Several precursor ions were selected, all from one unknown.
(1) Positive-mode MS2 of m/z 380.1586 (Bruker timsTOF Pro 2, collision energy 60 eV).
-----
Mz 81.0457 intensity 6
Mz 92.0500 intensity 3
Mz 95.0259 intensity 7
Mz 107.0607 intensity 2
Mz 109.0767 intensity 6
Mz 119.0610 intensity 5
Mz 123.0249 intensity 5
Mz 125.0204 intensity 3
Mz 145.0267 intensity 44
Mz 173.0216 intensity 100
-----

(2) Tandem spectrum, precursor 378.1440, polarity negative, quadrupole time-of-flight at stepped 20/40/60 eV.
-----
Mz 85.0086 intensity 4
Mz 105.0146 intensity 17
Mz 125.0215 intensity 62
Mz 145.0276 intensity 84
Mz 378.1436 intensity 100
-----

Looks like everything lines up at 379.1513 from 380.1586 as [M+H]+; 379.1513 from 378.1440 as [M-H]- neutral.
- Elemental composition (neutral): C19H20F3N3O2
- Label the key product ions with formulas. from the [M+H]+ precursor, 173.0216 C8H4F3O+; 145.0267 C7H4F3+
- Which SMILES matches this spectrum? O=C(NC1CCOC1c1ccnn1CC1CC1)c1ccc(C(F)F)cc1F
- Compound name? rac-N-[(2R,3R)-2-[1-(cyclopropylmethyl)-1H-pyrazol-5-yl]oxolan-3-yl]-4-(difluoromethyl)-2-fluorobenzamide
